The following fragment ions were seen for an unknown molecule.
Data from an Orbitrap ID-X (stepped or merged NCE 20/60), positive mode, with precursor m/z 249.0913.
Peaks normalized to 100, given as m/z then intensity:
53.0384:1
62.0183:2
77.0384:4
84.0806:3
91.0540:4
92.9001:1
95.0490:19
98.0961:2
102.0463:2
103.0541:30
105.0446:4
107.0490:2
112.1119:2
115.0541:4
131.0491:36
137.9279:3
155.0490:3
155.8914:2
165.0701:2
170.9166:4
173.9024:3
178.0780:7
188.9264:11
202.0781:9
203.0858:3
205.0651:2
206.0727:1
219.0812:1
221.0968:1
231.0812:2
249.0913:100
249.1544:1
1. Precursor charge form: [M+H-H2O]+
2. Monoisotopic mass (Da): 266.0943
3. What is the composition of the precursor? C17H13O2+
4. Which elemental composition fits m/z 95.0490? C6H7O+
5. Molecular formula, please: C17H14O3
6. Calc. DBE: 11
7. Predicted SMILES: O=C(C=Cc1ccccc1O)C=Cc1ccccc1O
8. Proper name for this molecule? 2-HBA
